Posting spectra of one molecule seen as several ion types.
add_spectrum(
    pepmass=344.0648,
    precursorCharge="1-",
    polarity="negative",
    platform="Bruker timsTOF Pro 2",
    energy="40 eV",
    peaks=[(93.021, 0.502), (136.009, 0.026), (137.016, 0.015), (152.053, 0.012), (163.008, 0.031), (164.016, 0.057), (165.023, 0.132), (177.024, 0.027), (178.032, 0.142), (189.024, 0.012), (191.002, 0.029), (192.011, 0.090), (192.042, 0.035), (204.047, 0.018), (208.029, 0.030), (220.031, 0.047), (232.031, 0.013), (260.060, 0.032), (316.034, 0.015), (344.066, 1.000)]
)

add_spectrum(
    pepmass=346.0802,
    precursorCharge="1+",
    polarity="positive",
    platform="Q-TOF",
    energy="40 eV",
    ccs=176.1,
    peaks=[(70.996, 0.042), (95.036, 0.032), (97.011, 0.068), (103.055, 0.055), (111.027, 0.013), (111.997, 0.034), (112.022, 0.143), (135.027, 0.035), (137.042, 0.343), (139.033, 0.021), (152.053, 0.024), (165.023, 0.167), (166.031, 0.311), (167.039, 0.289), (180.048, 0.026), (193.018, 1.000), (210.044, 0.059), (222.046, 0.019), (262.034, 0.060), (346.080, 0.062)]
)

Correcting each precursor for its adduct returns 345.0721 from 344.0648 as [M-H]-; 345.0729 from 346.0802 as [M+H]+.
{"formula": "C15H15N5OS2", "fragments": "from the [M-H]- precursor, 220.031 C8H6N5OS-, 192.011 C7H4N4OS-, 178.032 C9H8NOS-, 165.023 C6H5N4S-, 164.016 C8H6NOS-", "smiles": "Cc1nc(-c2nnc[nH]2)sc1C(=O)N1CCCC1c1cccs1"}
